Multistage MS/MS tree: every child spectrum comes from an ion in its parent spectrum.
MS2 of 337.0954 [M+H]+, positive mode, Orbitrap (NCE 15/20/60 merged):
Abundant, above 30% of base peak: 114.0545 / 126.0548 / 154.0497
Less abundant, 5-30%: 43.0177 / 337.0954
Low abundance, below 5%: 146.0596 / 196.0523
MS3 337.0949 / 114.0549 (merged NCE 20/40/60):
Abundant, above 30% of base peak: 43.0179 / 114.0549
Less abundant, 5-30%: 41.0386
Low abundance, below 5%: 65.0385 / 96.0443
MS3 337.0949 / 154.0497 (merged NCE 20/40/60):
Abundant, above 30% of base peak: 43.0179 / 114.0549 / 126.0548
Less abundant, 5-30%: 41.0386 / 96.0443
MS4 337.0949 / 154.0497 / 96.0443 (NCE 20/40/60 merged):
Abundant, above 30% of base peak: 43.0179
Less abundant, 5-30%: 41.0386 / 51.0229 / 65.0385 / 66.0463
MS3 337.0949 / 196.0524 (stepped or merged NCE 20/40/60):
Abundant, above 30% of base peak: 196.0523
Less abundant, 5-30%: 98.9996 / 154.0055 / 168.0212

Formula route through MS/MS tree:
C16H18ClN2O4+, minus C11H10ClNO2 gives C5H8NO2+
C16H18ClN2O4+, minus C9H10ClNO gives C7H8NO3+, minus C2H2O2 gives C5H6NO+
C16H18ClN2O4+, minus C6H7NO3 gives C10H11ClNO+
{"formula": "C16H17ClN2O4", "smiles": "Cc1cc(COCC(=O)N2CC(C)Oc3ccc(Cl)cc32)no1"}
